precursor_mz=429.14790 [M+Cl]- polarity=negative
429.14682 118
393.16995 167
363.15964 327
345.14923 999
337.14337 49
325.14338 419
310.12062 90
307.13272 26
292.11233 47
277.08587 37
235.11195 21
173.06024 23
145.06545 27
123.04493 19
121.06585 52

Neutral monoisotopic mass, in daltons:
394.1792
Neutral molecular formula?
C21H27FO6
Elemental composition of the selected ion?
C21H27ClFO6-
Fragmentation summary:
393.16995 C21H26FO6-; 363.15964 C20H24FO5-; 310.12062 C19H18O4-; 121.06585 C8H9O-
Inferred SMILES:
CC12C=CC(=O)C=C1CCC1C3CC(O)C(O)(C(=O)CO)C3(C)CC(O)C12F
Compound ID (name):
triamcinolone
MS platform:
Orbitrap ID-X, MSn scans merged into one pseudo-MS2
Which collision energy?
stepped or merged NCE 20/30/40/60
